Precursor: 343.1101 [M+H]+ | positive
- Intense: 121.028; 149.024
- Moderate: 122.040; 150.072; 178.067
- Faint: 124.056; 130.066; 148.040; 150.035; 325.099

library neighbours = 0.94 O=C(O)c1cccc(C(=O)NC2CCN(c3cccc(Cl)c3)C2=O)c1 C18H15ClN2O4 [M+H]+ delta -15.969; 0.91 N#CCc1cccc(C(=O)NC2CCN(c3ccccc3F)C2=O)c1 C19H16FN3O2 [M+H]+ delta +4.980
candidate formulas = C21H14F4 (-1.0 ppm), C18H15FN2O4 (+3.6 ppm), C13H21F3N2OS2 (-5.6 ppm), C13H15F5N2O3 (+7.4 ppm); 89 CHNOPSFCl formulas within 10 ppm
formula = C18H15FN2O4
precursor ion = C18H16FN2O4+
smiles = O=C(O)c1cccc(C(=O)NC2CCN(c3ccccc3F)C2=O)c1
instrument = Bruker timsTOF Pro 2
collision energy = 40 eV
ccs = 181.4
